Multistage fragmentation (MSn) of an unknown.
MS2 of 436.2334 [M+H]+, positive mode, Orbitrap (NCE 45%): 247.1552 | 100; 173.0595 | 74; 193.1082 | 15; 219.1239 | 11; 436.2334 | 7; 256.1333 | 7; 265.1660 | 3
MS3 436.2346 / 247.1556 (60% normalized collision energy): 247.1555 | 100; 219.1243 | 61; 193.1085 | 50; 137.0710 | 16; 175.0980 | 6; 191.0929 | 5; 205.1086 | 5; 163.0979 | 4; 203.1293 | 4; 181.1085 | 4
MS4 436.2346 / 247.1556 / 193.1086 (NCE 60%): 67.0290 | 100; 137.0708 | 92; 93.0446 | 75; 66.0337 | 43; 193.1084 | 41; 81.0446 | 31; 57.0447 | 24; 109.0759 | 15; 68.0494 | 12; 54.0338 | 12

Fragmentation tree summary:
C24H30N5O3+, minus C11H11NO2 gives C13H19N4O+, minus C4H6 gives C9H13N4O+
Which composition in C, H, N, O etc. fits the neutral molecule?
C24H29N5O3
Structure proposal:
CCc1ccc2occ(C(=O)NC3CCCN(c4cc(N5CCOCC5)ncn4)C3)c2c1
